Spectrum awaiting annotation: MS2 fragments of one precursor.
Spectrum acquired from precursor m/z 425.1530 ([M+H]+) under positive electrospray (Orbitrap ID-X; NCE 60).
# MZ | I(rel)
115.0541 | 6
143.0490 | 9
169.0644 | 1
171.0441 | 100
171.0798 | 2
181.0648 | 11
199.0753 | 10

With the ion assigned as [M+H]+, the free molecule has mass 425.1530 - 1.0073 = 424.1457.
Taking C23H24N2O4S from the 107 candidates at 5 ppm (+0.1 ppm error, RDBE 13).
Reading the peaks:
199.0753 C13H11O2+, loss of C10H14N2O2S
181.0648 C13H9O+, loss of C10H16N2O3S
171.0441 C11H7O2+, loss of C12H18N2O2S
143.0490 C10H7O+, loss of C13H18N2O3S
115.0541 C9H7+, loss of C14H18N2O4S
Portions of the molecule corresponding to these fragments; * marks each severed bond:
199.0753 *C(=O)c1c(OCC)ccc2ccccc12
171.0441 *Oc1ccc2ccccc2c1C(*)=O
143.0490 *Oc1ccc2ccccc2c1*
The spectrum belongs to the C23H24N2O4S compound CCOc1ccc2ccccc2c1C(=O)Nc1ccc(N2CCCCS2(=O)=O)cc1.
